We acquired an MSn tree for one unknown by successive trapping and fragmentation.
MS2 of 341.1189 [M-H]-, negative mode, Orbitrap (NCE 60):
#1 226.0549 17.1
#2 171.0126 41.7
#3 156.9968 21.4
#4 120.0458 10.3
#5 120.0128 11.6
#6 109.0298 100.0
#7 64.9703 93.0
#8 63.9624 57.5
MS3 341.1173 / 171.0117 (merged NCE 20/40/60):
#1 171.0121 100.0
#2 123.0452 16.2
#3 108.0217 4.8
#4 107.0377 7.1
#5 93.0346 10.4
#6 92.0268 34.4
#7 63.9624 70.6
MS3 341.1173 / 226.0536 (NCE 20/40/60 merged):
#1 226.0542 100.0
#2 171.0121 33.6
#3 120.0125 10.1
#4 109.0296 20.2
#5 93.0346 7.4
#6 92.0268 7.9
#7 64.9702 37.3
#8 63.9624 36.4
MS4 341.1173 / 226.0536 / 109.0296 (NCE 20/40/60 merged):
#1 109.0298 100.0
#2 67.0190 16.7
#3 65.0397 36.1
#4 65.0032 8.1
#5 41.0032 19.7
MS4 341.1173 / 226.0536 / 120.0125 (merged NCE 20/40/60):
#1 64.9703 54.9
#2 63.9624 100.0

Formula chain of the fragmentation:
C15H21N2O5S-, minus C8H14N2O2 gives C7H7O3S-
C15H21N2O5S-, minus C5H9NO2 gives C10H12NO3S-, minus C4H7NOS gives C6H5O2-
C15H21N2O5S-, minus C5H9NO2 gives C10H12NO3S-, minus C7H6O gives C3H6NO2S-
formula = C15H22N2O5S
smiles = COc1ccc(C(=O)O)c(S(=O)(=O)NCC2CC(N(C)C)C2)c1
